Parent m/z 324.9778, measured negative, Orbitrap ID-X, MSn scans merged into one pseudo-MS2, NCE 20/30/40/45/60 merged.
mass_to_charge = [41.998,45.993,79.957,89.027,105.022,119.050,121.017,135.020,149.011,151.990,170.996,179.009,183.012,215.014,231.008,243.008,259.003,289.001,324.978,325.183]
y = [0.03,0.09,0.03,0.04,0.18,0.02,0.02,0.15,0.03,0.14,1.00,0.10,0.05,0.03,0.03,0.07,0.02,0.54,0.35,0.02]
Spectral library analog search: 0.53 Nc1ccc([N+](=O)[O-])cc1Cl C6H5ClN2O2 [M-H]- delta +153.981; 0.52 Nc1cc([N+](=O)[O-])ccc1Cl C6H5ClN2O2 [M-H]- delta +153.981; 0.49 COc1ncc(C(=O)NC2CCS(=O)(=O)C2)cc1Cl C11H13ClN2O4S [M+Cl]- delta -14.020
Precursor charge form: [M-H]-
Neutral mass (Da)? 325.9861
Give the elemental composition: C13H8Cl2N2O4
Give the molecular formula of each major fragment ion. 289.001 C13H6ClN2O4-, 243.008 C13H6ClNO2-, 170.996 C6H4ClN2O2-, 151.990 C7H3ClNO-, 135.020 C6H3N2O2-, 89.027 C6H3N-, 45.993 NO2-
Neutral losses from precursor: ClH (hydrogen chloride) to 289.001
Do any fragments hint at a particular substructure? 41.998 = cyanate
Annotated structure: c1(C(=O)Nc2ccc([N+](=O)[O-])cc2Cl)cc(Cl)ccc1O
Which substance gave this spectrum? niclosamide
